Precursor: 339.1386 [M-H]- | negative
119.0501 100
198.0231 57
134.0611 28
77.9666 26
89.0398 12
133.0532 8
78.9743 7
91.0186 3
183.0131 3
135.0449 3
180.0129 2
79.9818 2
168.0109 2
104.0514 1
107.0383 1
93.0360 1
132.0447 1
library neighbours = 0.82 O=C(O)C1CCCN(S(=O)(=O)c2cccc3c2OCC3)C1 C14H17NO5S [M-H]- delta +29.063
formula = C16H24N2O4S
fragments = 198.0231 C8H8NO3S-; 119.0501 C8H7O-; 89.0398 C7H5-; 78.9743 HNO2S-; 77.9666 NO2S-
smiles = O=S(=O)(NCC(O)CN1CCCCC1)c1cccc2c1OCC2
instrument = Bruker timsTOF Pro 2
collision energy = 60 eV
ccs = 184.9
